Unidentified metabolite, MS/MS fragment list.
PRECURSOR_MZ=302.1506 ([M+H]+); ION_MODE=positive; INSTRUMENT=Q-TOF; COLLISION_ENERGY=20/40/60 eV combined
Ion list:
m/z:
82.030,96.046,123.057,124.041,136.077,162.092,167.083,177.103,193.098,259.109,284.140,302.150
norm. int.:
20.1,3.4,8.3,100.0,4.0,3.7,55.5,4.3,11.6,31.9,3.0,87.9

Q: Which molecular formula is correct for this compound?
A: C16H19N3O3
Q: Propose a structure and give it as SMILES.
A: Cc1nc(C(=O)N2CCN(c3cccc(O)c3)CC2)c(C)o1
